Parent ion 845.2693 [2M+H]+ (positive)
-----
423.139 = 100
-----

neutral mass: 422.1312
formula: C20H23FN2O5S
instrument: Bruker timsTOF Pro 2
collision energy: 20 eV
ccs: 268.3
